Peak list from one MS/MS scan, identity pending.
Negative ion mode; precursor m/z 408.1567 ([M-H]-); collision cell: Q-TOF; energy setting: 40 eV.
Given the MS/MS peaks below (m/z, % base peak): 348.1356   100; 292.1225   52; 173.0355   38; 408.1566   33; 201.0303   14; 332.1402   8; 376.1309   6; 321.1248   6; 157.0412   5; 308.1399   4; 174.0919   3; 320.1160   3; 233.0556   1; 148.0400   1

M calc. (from [M-H]-): 408.1567 + 1.0073 = 409.1640 Da
Within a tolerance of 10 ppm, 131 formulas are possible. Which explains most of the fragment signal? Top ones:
C22H23N3O5 +0.5 ppm, 100%
C15H23N9O3S -1.2 ppm, 100%
C19H27ClF3NO3 +2.0 ppm, 100%
C16H24N7O4P +3.0 ppm, 100%
Parsimony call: C22H23N3O5 (+0.5 ppm, RDBE 13) beats C15H23N9O3S, which covers the fragments equally but needs more heteroatom kinds.
Explained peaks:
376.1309 C21H18N3O4-, loss of methanol (CH4O)
348.1356 C20H18N3O3-, loss of C2H4O2
332.1402 C20H18N3O2-, loss of C2H4O3
321.1248 C19H17N2O3-, loss of C3H5NO2
308.1399 C18H18N3O2-, loss of C4H4O3
201.0303 C10H5N2O3-, loss of C12H17NO2
174.0919 C11H12NO-, loss of C11H10N2O4
173.0355 C9H5N2O2-, loss of C13H17NO3
157.0412 C9H5N2O-, loss of C13H17NO4
Substructure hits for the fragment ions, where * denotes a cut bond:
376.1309 *C(=O)CNC(=O)c1ccc(NC(=O)c2ccc(N3CCCCC3=O)cc2)cc1
348.1356 *CNC(=O)c1ccc(NC(=O)c2ccc(N3CCCCC3=O)cc2)cc1
321.1248 *C(=O)c1ccc(NC(=O)c2ccc(N3CCCCC3=O)cc2)cc1
201.0303 *C(=O)CNC(=O)c1ccc(NC(*)=O)cc1
The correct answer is methyl 2-({4-[4-(2-oxopiperidin-1-yl)benzamido]phenyl}formamido)acetate, C22H23N3O5, SMILES COC(=O)CNC(=O)c1ccc(NC(=O)c2ccc(N3CCCCC3=O)cc2)cc1.
